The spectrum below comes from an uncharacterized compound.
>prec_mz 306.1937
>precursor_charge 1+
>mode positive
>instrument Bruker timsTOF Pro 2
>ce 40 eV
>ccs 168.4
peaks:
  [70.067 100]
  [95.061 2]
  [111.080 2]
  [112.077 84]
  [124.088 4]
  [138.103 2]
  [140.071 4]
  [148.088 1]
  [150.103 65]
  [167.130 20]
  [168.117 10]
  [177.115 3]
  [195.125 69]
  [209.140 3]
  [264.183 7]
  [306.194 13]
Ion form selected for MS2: [M+H]+
Can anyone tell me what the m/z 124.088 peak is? C6H10N3+
Diagnostic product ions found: 70.067 = pyrrolinium (proline/pyrrolidine immonium)
What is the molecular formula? C15H23N5O2
Index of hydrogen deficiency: 7
Give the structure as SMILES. c1(CC)nnc2n1CC(NC(=O)C1CCCN1C(C)=O)CC2
